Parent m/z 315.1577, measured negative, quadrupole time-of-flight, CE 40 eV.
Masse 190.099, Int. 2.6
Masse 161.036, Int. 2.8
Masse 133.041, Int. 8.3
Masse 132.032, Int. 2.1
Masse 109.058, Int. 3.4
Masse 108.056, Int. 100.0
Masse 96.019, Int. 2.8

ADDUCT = [M-H]-
CANDIDATE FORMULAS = C15H20N6O2 (+0.6 ppm), C10H26FN4O4P (-8.2 ppm), C13H19F3N6 (+8.4 ppm), C15H25FN2O2S (+9.2 ppm); 30 CHNOPSFCl formulas within 10 ppm
FORMULA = C15H20N6O2
FRAGMENTS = 133.041 C7H5N2O-; 108.056 C5H6N3-
GROUPS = amide, pyridine
SMILES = CN(C)c1ccncc1C(=O)NCC1CCC(c2ncn[nH]2)O1
NAME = 4-(dimethylamino)-N-{[(2R,5S)-5-(1H-1,2,4-triazol-5-yl)oxolan-2-yl]methyl}pyridine-3-carboxamide
